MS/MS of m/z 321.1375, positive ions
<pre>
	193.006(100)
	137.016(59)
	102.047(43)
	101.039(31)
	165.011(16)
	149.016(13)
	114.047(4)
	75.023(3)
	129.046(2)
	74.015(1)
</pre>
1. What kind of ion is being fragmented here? [M+H]+
2. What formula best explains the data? C17H21ClN2O2
3. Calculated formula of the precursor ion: C17H22ClN2O2+
4. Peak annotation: 193.006 C10H6ClO2+; 165.011 C9H6ClO+; 137.016 C8H6Cl+; 102.047 C8H6+; 101.039 C8H5+
5. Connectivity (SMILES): c12ccc(Cl)cc1c(C)c(C(=O)N1CCCC(C(C)N)C1)o2
6. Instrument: Bruker timsTOF Pro 2
7. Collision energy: 60 eV
8. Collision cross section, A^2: 180.4
